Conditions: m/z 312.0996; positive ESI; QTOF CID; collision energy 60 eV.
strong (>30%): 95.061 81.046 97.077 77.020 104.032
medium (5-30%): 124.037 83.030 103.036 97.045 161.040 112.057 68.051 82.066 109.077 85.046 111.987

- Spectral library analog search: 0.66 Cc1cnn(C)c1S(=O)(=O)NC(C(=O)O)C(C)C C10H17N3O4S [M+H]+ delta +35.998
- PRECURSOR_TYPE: [M+H]+
- Molecular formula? C11H16F3N3O2S
- Give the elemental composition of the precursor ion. C11H17F3N3O2S+
- Assign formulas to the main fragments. 103.036 C5H5F2+, 97.077 C5H9N2+, 82.066 C5H8N+, 77.020 C3H3F2+, 68.051 C4H6N+
- Detected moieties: sulfonamide, pyrazole, trifluoromethyl
- Top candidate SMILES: Cc1cnn(C)c1S(=O)(=O)N1CC(C)(CC(F)(F)F)C1
